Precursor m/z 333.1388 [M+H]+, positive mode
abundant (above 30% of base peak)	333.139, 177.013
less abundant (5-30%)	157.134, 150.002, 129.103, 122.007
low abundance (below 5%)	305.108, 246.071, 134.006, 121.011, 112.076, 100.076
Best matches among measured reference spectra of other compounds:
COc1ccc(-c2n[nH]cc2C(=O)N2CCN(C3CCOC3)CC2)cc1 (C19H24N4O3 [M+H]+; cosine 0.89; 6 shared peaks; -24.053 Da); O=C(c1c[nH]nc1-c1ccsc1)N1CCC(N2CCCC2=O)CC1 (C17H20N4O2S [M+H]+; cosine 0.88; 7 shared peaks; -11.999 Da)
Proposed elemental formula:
C16H20N4O2S
Inferred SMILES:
O=C(c1c[nH]nc1-c1ccsc1)N1CCC(N2CCOCC2)C1
Instrument:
Bruker timsTOF Pro 2
Collision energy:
stepped 20/40/60 eV
CCS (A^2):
172.6
